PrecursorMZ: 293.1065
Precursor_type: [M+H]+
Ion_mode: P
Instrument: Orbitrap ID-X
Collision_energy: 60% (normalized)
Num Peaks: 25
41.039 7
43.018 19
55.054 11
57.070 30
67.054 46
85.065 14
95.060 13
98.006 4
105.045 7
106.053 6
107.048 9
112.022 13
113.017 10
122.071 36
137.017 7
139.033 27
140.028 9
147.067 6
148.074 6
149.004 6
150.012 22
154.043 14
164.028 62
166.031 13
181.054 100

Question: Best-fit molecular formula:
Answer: C13H16N4O2S
Question: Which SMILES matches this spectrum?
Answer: Cn1cc(-c2csc(NC(=O)C3CCOCC3)n2)cn1
